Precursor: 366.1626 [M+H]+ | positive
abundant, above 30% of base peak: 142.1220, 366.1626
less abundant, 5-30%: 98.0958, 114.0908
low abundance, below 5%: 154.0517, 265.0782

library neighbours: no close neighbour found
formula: C21H23N3OS
smiles: N#Cc1ccc2c(c1)N(CCCN1CCC(O)CC1)c1ccccc1S2
name: periciazine
instrument: Orbitrap ID-X
collision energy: NCE 20%
